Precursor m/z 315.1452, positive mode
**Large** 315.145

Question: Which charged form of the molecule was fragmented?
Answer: [M+H]+
Question: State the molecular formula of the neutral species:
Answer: C16H18N4O3
Question: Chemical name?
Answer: N-[2-(MORPHOLIN-4-YL)PYRIMIDIN-5-YL]-2-PHENOXYACETAMIDE
Question: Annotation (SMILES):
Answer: c1ccc(OCC(=O)Nc2cnc(N3CCOCC3)nc2)cc1
Question: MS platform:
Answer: Orbitrap ID-X
Question: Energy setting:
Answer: NCE 20%
